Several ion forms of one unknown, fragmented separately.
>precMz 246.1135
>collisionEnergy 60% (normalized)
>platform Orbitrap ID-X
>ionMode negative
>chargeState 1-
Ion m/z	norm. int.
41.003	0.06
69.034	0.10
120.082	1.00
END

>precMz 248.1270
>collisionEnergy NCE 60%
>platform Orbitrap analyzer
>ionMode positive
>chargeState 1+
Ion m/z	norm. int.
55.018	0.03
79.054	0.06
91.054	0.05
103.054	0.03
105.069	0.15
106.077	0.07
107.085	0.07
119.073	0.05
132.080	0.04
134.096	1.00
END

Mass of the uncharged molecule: 247.1208 from 246.1135 as [M-H]-, 247.1197 from 248.1270 as [M+H]+.
1. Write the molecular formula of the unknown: C14H17NO3
2. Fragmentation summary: from the [M+H]+ precursor, 134.096 C9H12N+, 107.085 C8H11+, 106.077 C8H10+, 105.069 C8H9+, 91.054 C7H7+
3. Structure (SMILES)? C1(C(=O)O)CCC(=O)N(c2ccc(C)c(C)c2)C1
